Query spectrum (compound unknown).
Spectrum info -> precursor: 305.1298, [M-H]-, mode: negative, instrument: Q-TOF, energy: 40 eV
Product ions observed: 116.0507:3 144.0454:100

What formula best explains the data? C19H18N2O2. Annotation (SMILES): CC(CNC(=O)c1cc2ccccc2c(=O)[nH]1)c1ccccc1.
